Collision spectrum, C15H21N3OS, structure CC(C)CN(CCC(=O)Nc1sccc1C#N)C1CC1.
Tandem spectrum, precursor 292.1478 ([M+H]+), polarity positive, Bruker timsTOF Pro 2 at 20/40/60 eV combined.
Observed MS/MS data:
70.065 / 12
84.081 / 7
126.128 / 100
292.148 / 26
Collision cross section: 167.7
